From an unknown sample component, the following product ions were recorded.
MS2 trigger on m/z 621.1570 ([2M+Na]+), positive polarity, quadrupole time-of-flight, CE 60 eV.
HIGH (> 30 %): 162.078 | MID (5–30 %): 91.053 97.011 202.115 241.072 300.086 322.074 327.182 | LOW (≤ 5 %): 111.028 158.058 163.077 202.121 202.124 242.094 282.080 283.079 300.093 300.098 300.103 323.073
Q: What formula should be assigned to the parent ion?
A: C28H26N10NaO2S2+
Q: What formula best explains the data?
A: C14H13N5OS
Q: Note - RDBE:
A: 11
Q: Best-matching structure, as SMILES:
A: O=C(CCc1ccsc1)Nc1nnc(-c2ccccn2)[nH]1
